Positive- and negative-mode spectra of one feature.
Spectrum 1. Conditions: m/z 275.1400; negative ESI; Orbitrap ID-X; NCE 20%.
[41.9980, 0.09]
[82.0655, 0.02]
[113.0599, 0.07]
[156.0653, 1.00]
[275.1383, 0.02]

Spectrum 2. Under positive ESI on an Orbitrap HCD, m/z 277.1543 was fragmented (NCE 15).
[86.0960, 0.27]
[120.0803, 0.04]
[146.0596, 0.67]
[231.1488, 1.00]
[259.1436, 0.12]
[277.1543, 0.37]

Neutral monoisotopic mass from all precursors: 276.1473 from 275.1400 as [M-H]-, 276.1470 from 277.1543 as [M+H]+.
- Formula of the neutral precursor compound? C15H20N2O3
- What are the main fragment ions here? from the [M+H]+ precursor, 259.1436 C15H19N2O2+; 231.1488 C14H19N2O+; 146.0596 C9H8NO+; 120.0803 C8H10N+; 86.0960 C5H12N+
- State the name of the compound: (Indoline-1-carbonyl)-L-leucine
- Resolved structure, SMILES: CC(C)CC(NC(=O)N1CCc2ccccc21)C(=O)O
